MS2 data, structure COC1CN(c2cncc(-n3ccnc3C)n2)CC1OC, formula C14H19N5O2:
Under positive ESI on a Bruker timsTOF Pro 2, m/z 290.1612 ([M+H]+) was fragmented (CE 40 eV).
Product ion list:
[
117.0452 (21.0%)
135.0457 (28.4%)
144.0558 (35.1%)
149.0717 (30.8%)
150.0670 (33.2%)
158.0714 (32.6%)
161.0589 (44.6%)
185.0825 (21.8%)
188.0960 (21.0%)
200.0937 (25.2%)
226.1091 (44.2%)
290.1616 (100.0%)
]
